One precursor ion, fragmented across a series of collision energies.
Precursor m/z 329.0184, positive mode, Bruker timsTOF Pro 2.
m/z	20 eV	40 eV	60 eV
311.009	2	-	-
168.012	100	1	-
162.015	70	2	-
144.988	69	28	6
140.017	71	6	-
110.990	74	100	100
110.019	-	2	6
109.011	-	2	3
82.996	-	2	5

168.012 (C7H6NO2S+) rules the low-energy spectrum, and 110.990 (C5H3OS+) rules the high-energy one.
Q: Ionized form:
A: [M+H]+
Q: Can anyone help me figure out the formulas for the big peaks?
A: 168.012 C7H6NO2S+; 162.015 C6H9ClNS+; 144.988 C6H6ClS+; 140.017 C6H6NOS+; 110.990 C5H3OS+
Q: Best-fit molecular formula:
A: C13H13ClN2O2S2
Q: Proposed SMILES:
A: O=C(CNC(=O)c1cccs1)NCCc1ccc(Cl)s1
